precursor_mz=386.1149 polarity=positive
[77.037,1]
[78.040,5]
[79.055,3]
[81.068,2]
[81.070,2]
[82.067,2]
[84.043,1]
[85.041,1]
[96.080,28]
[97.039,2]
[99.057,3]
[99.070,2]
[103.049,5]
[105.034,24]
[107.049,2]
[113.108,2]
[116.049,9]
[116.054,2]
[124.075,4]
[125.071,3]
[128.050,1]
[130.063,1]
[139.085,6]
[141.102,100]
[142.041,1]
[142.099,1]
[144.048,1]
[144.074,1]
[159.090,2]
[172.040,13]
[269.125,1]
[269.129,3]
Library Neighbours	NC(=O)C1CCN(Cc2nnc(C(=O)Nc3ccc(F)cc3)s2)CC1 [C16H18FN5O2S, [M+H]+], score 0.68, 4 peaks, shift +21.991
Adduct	[M+Na]+
Candidate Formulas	C17H21N3O4S (+1.1 ppm), C15H23F2N3OS2 (+1.7 ppm), C22H21NO2S (-10.0 ppm); 91 CHNOPSFCl formulas within 10 ppm
Formula	C17H21N3O4S
Precursor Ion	C17H21N3NaO4S+
Smiles	CS(=O)(=O)NCC1CCCCN1C(=O)c1cc(-c2ccccc2)on1
Name	N-{[1-(5-phenyl-1,2-oxazole-3-carbonyl)piperidin-2-yl]methyl}methanesulfonamide
Instrument	Bruker timsTOF Pro 2
Collision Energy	60 eV
Ccs	189.4
